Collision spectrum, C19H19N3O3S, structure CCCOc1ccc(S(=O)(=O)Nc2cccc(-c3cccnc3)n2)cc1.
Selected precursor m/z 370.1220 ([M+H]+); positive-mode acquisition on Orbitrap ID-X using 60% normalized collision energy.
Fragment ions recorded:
mz_values: [144.0681,171.0792,170.0715,145.0757]
intensity_values: [100,65,16,4]
